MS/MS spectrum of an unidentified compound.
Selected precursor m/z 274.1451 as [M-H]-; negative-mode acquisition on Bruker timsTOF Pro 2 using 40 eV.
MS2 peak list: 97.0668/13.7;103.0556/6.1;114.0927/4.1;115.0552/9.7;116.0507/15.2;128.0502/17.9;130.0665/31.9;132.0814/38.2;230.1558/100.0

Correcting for [M-H]-, the parent compound comes out at 274.1451 + 1.0073 = 275.1524 Da.
Neutral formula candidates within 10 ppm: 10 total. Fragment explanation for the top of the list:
C16H21NO3 +0.8 ppm, 66%
C9H21N7OS -1.6 ppm, 4%
C10H22N5O2P +4.6 ppm, 4%
C9H18FN7O2 +6.5 ppm, 8%
C14H18FN5 -8.2 ppm, 27%
Second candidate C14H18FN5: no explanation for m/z 230.1558. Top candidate C16H21NO3: C15H20NO-.
Fragment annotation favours C16H21NO3, with a +0.8 ppm error and RDBE of 7.
Formulas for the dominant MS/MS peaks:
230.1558 C15H20NO-, loss of carbon dioxide (CO2)
132.0814 C9H10N-, loss of C7H10O3
130.0665 C9H8N-, loss of C7H12O3
128.0502 C9H6N-, loss of C7H14O3
116.0507 C8H6N-, loss of C8H14O3
Final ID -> CC(C)CCC(=O)N1CCCc2c(C(=O)O)cccc21 | C16H21NO3
